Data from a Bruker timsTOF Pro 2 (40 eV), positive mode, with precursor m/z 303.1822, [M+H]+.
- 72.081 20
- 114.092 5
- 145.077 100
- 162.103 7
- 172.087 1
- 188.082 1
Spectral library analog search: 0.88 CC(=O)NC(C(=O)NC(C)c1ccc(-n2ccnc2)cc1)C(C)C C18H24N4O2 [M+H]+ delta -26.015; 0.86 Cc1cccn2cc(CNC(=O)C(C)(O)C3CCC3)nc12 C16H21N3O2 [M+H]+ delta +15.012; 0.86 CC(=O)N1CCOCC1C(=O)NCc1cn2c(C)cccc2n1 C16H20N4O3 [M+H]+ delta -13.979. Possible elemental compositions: C16H22N4O2 (+2.1 ppm), C13H26ClF3N2 (+4.2 ppm), C11H20F2N8 (-9.8 ppm); 16 CHNOPSFCl formulas within 10 ppm. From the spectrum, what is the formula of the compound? C16H22N4O2. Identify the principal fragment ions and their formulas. 162.103 C9H12N3+; 145.077 C9H9N2+; 114.092 C6H12NO+; 72.081 C4H10N+. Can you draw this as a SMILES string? C(C)(C)C(NC(C)=O)C(=O)NCc1nc2ccccc2n1C.
